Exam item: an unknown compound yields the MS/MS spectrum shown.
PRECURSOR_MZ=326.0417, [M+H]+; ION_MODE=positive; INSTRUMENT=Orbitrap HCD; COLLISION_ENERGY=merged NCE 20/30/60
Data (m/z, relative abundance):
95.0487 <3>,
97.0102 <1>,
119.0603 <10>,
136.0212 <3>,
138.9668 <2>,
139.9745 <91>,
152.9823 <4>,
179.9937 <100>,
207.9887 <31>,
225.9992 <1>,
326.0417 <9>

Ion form [M+H]+; neutral M computed as 326.0417 - 1.0073 = 325.0344.
formula_candidates=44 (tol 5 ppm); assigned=C16H11N3OS2; error=+0.2 ppm; rdbe=13
Key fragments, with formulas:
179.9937 C8H6NS2+, loss of C8H6N2O
119.0603 C7H7N2+, loss of C9H5NOS2
Hence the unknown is n1c(-c2cccs2)csc1Cc1nc(-c2ccccc2)no1, corresponding to C16H11N3OS2.
